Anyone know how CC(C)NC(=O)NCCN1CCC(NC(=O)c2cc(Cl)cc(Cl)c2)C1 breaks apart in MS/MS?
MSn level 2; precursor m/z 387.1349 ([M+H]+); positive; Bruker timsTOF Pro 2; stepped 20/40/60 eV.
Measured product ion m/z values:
ms2 = {87.055: 707, 96.081: 424, 129.103: 986, 139.087: 317, 172.956: 381, 328.062: 999, 387.136: 607}
Collision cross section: 191.6
